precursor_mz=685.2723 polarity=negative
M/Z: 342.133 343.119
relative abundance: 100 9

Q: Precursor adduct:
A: [2M-H]-
Q: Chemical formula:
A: C17H20F3NO3
Q: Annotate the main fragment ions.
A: 342.133 C17H19F3NO3-
Q: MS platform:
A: Bruker timsTOF Pro 2
Q: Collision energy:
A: 20 eV
Q: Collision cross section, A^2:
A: 252.4
